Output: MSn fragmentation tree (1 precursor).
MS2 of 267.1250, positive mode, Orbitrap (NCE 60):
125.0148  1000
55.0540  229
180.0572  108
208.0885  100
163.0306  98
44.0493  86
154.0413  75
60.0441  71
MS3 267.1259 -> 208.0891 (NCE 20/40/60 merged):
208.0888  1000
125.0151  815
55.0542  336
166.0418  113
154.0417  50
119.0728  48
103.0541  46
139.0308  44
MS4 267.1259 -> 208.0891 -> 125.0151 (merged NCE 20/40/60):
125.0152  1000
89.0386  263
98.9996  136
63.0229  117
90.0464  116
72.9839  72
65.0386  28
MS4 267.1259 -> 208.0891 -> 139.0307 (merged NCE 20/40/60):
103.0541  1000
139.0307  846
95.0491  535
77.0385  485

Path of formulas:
C14H20ClN2O+ -(C2H5NO)-> C12H15ClN+ -(C5H9N)-> C7H6Cl+
C14H20ClN2O+ -(C2H5NO)-> C12H15ClN+ -(C4H7N)-> C8H8Cl+
Adduct	[M+H]+
Formula	C14H19ClN2O
Smiles	CC(=O)NC1CCNC(Cc2ccc(Cl)cc2)C1
